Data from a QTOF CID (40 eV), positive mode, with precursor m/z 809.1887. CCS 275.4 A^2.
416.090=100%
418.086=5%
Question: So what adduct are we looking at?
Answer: [2M+Na]+
Question: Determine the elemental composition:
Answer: C20H16ClN5O2
